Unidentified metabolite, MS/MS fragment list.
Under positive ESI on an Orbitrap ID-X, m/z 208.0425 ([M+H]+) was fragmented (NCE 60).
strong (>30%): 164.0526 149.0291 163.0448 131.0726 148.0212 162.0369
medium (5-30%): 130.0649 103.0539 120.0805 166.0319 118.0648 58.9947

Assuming [M+H]+, what neutral mass results? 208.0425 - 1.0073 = 207.0352 Da.
Q: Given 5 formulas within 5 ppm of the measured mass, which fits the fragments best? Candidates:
C10H9NO2S -0.9 ppm, 100%
C4H8F3NO5 -1.1 ppm, 18%
C5H10ClN5S +3.3 ppm, 7%
Since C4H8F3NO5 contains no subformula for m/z 164.0526, and C10H9NO2S yields C9H10NS+, the latter is preferred.
Assigned: C10H9NO2S; ppm error -0.9; rings + double bonds 7.
Identify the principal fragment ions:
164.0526 C9H10NS+, loss of carbon dioxide (CO2)
163.0448 C9H9NS+, loss of CHO2
162.0369 C9H8NS+, loss of formic acid (or H2O + CO) (CH2O2)
149.0291 C8H7NS+, loss of C2H3O2
148.0212 C8H6NS+, loss of C2H4O2
Which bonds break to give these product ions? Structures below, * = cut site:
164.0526 *c1sc2nc(C)ccc2c1C
163.0448 *c1sc2nc(C)ccc2c1C
162.0369 *c1sc2nc(C)ccc2c1C
Final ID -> Cc1ccc2c(C)c(C(=O)O)sc2n1 | C10H9NO2S
